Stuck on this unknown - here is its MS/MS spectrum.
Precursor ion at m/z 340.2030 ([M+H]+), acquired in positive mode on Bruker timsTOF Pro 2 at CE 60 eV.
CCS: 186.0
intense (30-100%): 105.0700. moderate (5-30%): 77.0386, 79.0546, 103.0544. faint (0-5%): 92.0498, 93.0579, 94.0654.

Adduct [M+H]+ -> M = 340.2030 - 1.0073 = 339.1957 Da
Elemental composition C20H25N3O2 (+3.1 ppm, RDBE 10), picked from 27 formulas within 10 ppm.
My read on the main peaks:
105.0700 C8H9+, loss of C12H17N3O2
103.0544 C8H7+, loss of C12H19N3O2
79.0546 C6H7+, loss of C14H19N3O2
77.0386 C6H5+, loss of C14H21N3O2; phenyl
The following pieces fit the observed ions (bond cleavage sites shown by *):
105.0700 *Cc1ccccc1C
103.0544 *Cc1ccccc1C
79.0546 *c1ccccc1*
77.0386 *c1ccccc1*
Record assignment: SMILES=Cc1ccccc1CN(Cc1cccnc1)C(=O)NCC1CCCO1; formula=C20H25N3O2
